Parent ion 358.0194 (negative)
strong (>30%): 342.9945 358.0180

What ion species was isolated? [M-H]-
State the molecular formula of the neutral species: C16H14BrN3O2
RDB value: 11
Can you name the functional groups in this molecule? methoxy, aniline nitrogen, benzene ring, pyrimidine, aryl bromide
Elucidated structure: COc1cc2ncnc(Nc3cccc(Br)c3)c2cc1OC
Instrument: Orbitrap ID-X
Collision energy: NCE 20%
